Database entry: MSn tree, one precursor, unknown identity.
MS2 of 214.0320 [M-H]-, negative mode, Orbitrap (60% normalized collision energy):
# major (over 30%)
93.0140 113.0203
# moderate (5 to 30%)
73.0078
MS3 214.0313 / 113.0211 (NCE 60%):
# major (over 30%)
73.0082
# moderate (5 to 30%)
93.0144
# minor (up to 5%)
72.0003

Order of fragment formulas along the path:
C9H6F2NO3-, minus C3H3NO3 gives C6H3F2-
Q: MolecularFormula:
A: C9H7F2NO3
Q: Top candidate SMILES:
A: O=C(O)CNC(=O)c1ccc(F)c(F)c1
Q: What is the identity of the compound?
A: 2-[(3,4-difluorophenyl)formamido]acetic acid
